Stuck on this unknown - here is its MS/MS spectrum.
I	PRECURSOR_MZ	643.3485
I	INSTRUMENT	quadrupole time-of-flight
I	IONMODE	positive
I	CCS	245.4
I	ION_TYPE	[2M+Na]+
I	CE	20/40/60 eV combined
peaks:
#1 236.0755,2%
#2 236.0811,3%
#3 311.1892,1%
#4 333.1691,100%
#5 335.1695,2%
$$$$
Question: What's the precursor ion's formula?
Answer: C36H44N8NaO2+
Question: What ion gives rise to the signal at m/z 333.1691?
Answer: C18H22N4NaO+
Question: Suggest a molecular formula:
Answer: C18H22N4O
Question: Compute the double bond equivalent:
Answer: 10
Question: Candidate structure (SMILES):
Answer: CC(NC(=O)N1CC2CCC1C2)c1cccc(-n2cccn2)c1
